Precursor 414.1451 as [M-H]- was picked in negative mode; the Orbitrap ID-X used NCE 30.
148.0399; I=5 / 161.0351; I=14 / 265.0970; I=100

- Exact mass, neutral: 415.1532
- Formulas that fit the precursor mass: C25H22FN3S (+1.3 ppm), C22H23F2N3OS (-1.5 ppm), C24H21N3O4 (-2.0 ppm), C17H32ClFNO3PS (+2.6 ppm), C17H26N3O7P (+3.7 ppm); 76 CHNOPSFCl formulas within 5 ppm
- Based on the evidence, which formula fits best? C24H21N3O4
- Identify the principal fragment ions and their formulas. 265.0970 C16H13N2O2-; 161.0351 C8H5N2O2-; 148.0399 C8H6NO2-
- Functional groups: amide; benzene ring; pyrimidine
- Any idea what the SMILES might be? C(c1ccc(C(=O)NO)cc1)n1c(=O)n(CCc2ccccc2)c(=O)c2ccccc21
